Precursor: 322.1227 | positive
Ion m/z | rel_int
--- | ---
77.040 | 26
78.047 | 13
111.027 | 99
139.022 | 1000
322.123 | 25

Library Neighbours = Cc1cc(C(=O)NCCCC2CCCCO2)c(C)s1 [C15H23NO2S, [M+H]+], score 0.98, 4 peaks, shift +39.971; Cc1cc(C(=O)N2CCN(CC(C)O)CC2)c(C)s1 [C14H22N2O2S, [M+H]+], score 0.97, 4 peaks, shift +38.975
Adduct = [M+H]+
Formula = C15H19N3O3S
Fragments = 139.022 C7H7OS+; 111.027 C6H7S+
Smiles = O=C(c1cc(C)sc1C)N1CC(OC)CC1c1nnc(C)o1
Instrument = Bruker timsTOF Pro 2
Collision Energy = stepped 20/40/60 eV
Ccs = 172.0
